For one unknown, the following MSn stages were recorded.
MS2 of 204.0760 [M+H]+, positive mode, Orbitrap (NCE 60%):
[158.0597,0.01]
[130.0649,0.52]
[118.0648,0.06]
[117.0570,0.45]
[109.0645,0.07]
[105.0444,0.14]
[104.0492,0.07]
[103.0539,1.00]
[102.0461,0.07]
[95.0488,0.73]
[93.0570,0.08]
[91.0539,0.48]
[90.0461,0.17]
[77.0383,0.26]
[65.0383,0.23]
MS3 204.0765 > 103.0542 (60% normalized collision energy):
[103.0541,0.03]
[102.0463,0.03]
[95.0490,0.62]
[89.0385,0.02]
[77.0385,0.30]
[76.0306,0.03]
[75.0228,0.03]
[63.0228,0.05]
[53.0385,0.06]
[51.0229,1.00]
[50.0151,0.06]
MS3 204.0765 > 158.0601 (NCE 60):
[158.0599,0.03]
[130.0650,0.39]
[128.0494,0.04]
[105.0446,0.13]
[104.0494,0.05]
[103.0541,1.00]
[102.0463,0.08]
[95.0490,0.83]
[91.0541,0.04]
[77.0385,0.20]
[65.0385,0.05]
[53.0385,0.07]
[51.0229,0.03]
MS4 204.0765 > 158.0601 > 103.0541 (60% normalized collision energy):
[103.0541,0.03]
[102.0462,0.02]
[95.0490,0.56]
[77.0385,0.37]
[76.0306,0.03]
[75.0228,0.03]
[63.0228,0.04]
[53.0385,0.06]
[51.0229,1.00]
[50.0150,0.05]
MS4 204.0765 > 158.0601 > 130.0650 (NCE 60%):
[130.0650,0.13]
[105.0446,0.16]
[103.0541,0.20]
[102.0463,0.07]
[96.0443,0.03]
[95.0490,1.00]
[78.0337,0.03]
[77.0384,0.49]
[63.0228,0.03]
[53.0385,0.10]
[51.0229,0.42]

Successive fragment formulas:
C10H10N3O2+ -(H2N2O)-> C10H8NO+ -(C2HNO)-> C8H7+
C10H10N3O2+ -(H2N2O)-> C10H8NO+ -(CO)-> C9H8N+
Question: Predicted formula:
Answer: C10H9N3O2
Question: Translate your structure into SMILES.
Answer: Cc1ccc(-n2cc(C(=O)O)nn2)cc1
